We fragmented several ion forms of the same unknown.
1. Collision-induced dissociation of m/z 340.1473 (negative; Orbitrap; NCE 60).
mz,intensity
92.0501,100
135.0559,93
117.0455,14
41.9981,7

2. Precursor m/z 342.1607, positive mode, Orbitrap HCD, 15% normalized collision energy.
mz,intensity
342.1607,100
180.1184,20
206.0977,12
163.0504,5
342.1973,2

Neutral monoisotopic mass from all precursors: 341.1546 from 340.1473 as [M-H]-, 341.1534 from 342.1607 as [M+H]+.
formula	C19H20FN3O2
fragments	from the [M+H]+ precursor, 206.0977 C12H13FNO+; 180.1184 C11H15FN+; 163.0504 C8H7N2O2+
smiles	NC(=O)c1ccc(NC(=O)N2CCCC2Cc2ccc(F)cc2)cc1
